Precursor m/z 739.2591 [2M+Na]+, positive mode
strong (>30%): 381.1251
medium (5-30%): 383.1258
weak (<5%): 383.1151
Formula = C19H22N2O3S
Instrument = Bruker timsTOF Pro 2
Collision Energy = stepped 20/40/60 eV
Ccs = 264.3
